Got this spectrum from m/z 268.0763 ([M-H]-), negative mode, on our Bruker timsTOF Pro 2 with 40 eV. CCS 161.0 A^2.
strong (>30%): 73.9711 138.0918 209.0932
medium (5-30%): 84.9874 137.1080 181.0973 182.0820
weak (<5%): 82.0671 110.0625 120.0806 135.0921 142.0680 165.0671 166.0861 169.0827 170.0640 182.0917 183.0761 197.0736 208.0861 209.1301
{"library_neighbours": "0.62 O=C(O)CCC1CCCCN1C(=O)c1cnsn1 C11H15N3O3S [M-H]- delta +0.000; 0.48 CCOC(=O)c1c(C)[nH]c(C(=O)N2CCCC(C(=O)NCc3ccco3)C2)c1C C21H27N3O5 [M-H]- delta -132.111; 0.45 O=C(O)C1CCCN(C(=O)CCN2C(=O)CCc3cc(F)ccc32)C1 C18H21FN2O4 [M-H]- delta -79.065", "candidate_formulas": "C11H15N3O3S (+0.6 ppm), C19H11NO (-1.8 ppm), C10H20ClNO3S (-6.2 ppm); 28 CHNOPSFCl formulas within 10 ppm", "formula": "C11H15N3O3S", "smiles": "O=C(O)CCC1CCCN(C(=O)c2cnsn2)C1"}
